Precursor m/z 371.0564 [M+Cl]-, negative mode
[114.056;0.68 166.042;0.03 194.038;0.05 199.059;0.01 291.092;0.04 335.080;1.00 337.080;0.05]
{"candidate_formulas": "C13H21Cl2F3O2 (-0.2 ppm), C14H21FO4S2 (+1.4 ppm), C16H17ClN2O4 (-2.0 ppm), C12H20F4O2S2 (+8.7 ppm); 95 CHNOPSFCl formulas within 10 ppm", "formula": "C16H17ClN2O4", "precursor_ion": "C16H17Cl2N2O4-", "fragments": "335.080 C16H16ClN2O4-; 291.092 C15H16ClN2O2-; 194.038 C10H9ClNO-; 166.042 C9H9ClN-; 114.056 C5H8NO2-", "neutral_losses": "ClH (hydrogen chloride) to 335.080", "groups": "carboxylic acid, amide, lactam, benzene ring, pyrrolidine, aryl chloride", "smiles": "O=C(O)C1CCN(C(=O)C2CCN(c3ccc(Cl)cc3)C2=O)C1", "instrument": "Bruker timsTOF Pro 2", "collision_energy": "stepped 20/40/60 eV", "ccs": "182.7"}
